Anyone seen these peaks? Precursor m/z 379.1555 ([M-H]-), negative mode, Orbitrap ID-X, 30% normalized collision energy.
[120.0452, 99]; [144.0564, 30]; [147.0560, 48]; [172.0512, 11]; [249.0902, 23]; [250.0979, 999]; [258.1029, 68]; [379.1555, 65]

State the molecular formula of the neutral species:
C24H20N4O
Give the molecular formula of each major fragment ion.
258.1029 C17H12N3-; 250.0979 C15H12N3O-; 144.0564 C8H6N3-; 120.0452 C7H6NO-
Canonical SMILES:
O=C(NC(Cc1c[nH]c2ccccc12)c1nc2ccccc2[nH]1)c1ccccc1
